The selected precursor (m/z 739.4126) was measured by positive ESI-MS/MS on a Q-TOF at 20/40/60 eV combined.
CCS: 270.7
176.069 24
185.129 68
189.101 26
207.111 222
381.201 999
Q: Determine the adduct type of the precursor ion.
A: [2M+Na]+
Q: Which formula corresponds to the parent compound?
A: C18H26N6O2
Q: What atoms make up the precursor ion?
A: C36H52N12NaO4+
Q: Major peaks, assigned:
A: 381.201 C18H26N6NaO2+; 207.111 C9H16N2NaO2+; 185.129 C9H17N2O2+
Q: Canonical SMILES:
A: CNC(=O)CC1(O)CCCN(Cc2nnnn2-c2c(C)cccc2C)C1
Q: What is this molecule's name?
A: 2-(1-{[1-(2,6-dimethylphenyl)-1H-1,2,3,4-tetrazol-5-yl]methyl}-3-hydroxypiperidin-3-yl)-N-methylacetamide
